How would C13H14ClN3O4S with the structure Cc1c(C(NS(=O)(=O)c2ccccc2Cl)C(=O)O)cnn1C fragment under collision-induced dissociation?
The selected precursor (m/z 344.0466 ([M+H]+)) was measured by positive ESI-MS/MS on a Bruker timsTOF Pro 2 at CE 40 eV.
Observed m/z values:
moderate [5 to 30%] at m/z 80.050 81.058 82.066 83.061 93.045 95.061 109.076 135.056 174.962 192.973.
intense [over 30%] at m/z 97.076 107.061 108.069 110.072 111.000 124.087 125.072 153.066.
